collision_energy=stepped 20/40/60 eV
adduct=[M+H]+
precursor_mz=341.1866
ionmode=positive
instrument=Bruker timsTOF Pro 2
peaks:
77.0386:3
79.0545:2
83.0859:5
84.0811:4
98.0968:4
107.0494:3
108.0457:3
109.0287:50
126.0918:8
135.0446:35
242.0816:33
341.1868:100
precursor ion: C20H25N2O3+
fragments: 242.0816 C14H12NO3+; 126.0918 C7H12NO+; 109.0287 C6H5O2+; 98.0968 C6H12N+; 83.0859 C6H11+
formula: C20H24N2O3
rdbe: 10
groups: amide; benzene ring; piperidine; furan
smiles: Cc1cc(C(=O)N2CCCC(C)C2)ccc1NC(=O)c1occc1C
